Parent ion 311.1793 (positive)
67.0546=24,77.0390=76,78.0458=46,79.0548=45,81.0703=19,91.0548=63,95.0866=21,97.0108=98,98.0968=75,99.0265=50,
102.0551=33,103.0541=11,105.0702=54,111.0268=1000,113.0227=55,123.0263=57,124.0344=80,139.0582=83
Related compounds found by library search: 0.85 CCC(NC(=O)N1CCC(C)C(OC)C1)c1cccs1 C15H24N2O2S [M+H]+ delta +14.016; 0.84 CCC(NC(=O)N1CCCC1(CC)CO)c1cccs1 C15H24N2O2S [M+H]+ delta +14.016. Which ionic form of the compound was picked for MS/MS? [M+H]+. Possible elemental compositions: C16H23F5 (+0.1 ppm), C9H26N8S2 (-0.5 ppm), C16H26N2O2S (+1.7 ppm); 26 CHNOPSFCl formulas within 10 ppm. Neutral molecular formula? C16H26N2O2S. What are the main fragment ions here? 139.0582 C8H11S+, 124.0344 C7H8S+, 123.0263 C7H7S+, 111.0268 C6H7S+, 99.0265 C5H7S+, 98.0968 C6H12N+, 97.0108 C5H5S+, 77.0390 C6H5+. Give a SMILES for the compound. C1CCN(C(=O)NC(CC)c2csc(C)c2)CCC1OC. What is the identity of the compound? 4-methoxy-N-[1-(5-methylthiophen-3-yl)propyl]azepane-1-carboxamide. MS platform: Bruker timsTOF Pro 2. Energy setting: 60 eV. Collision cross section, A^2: 172.7.
